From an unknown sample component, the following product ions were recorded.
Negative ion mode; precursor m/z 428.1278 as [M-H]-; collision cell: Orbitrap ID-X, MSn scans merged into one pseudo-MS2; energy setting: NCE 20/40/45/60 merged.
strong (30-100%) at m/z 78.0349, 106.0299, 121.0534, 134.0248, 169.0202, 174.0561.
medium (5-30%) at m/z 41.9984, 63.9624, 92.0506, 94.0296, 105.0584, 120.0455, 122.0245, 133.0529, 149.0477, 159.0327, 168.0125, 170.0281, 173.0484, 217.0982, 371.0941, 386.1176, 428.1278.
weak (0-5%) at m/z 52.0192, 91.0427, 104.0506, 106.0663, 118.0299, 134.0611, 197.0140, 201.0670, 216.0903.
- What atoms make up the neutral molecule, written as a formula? C21H23N3O5S
- Any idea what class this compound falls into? Benzene and substituted derivatives
- Record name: N-[4-({5-METHOXY-1-METHYL-2-OXO-1,2-DIHYDROSPIRO[INDOLE-3,3'-PYRROLIDIN]-1'-YL}SULFONYL)PHENYL]ACETAMIDE
- Structure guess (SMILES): COc1ccc2c(c1)C1(CCN(S(=O)(=O)c3ccc(NC(C)=O)cc3)C1)C(=O)N2C
